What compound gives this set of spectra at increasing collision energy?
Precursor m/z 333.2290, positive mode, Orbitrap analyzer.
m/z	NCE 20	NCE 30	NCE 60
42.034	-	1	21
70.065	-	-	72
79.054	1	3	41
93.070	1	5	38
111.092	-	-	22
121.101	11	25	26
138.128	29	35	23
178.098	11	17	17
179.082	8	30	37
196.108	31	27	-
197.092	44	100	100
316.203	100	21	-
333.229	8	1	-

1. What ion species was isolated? [M+H]+
2. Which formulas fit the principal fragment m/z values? 316.203 C18H26N3O2+; 196.108 C9H14N3O2+; 179.082 C9H11N2O2+; 178.098 C9H12N3O+; 138.128 C9H16N+; 121.101 C9H13+; 111.092 C6H11N2+; 93.070 C7H9+
3. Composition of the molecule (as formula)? C18H28N4O2
4. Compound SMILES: Cc1nc(C(C)C)[nH]c(=O)c1C(=O)NC1C2CCCC1CC(N)C2
